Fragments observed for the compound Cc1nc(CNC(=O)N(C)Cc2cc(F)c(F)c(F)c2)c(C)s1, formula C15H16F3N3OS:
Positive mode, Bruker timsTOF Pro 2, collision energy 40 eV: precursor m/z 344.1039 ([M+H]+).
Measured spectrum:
DOMINANT: 85.011	126.038 [C6H8NS+] | INTERMEDIATE: 145.026 [C7H4F3+] | MINOR: 128.034	169.043 [C7H9N2OS+]
CCS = 175.4
